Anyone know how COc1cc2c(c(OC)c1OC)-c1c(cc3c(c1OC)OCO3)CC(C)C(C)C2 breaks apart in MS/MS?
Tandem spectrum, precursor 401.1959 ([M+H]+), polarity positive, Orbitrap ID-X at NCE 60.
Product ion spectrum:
199.075 169 C13H11O2+
211.075 76
227.070 585
239.070 116 C15H11O3+
240.078 70 C15H12O3+
241.086 171 C15H13O3+
242.093 317 C15H14O3+
243.065 200
255.065 178 C15H11O4+
257.081 180 C15H13O4+
258.088 99 C15H14O4+
269.081 399 C16H13O4+
270.088 210 C16H14O4+
271.060 121 C15H11O5+
271.096 103 C16H15O4+
273.112 91 C16H17O4+
285.076 999 C16H13O5+
299.091 185 C17H15O5+
300.099 443 C17H16O5+
301.107 85 C17H17O5+
